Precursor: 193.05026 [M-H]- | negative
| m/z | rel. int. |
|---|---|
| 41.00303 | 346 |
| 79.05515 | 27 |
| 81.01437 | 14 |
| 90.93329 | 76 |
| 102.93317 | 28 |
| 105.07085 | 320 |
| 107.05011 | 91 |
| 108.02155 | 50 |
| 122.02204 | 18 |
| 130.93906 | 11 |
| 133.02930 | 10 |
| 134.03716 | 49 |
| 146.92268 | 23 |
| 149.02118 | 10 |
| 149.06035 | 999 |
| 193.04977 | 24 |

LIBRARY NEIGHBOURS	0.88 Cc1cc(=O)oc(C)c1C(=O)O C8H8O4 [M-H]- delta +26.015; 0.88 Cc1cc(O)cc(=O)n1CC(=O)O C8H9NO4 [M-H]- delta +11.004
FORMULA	C10H10O4
FRAGMENTS	149.06035 C9H9O2-; 108.02155 C6H4O2-; 107.05011 C7H7O-; 105.07085 C8H9-; 41.00303 C2HO-
NEUTRAL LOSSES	CO2 (carbon dioxide) to 149.06035
RDBE	6
SMILES	C(=O)(O)C1COc2cc(O)ccc2C1
INSTRUMENT	Orbitrap ID-X, MSn scans merged into one pseudo-MS2
COLLISION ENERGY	merged NCE 15/20/40/60
